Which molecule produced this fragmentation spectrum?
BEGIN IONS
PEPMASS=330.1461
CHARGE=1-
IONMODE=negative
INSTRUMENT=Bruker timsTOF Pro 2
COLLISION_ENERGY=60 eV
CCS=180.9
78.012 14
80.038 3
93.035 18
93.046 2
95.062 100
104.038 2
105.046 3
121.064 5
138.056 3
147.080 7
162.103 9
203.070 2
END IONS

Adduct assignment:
[M-H]-
Monoisotopic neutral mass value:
331.1532
Any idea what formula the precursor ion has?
C17H20N3O4-
Which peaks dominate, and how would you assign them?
162.103 C9H12N3-, 95.062 C5H7N2-, 93.035 C6H5O-
Assignment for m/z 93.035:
C6H5O-
Which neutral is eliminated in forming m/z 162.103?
C8H8O4
Formula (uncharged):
C17H21N3O4
Count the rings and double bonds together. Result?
9
What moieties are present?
carboxylic acid, amide, pyrrolidine, furan, pyrazole
Output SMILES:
CCc1oc(C(=O)N2CCCC2c2cnn(C)c2C)cc1C(=O)O
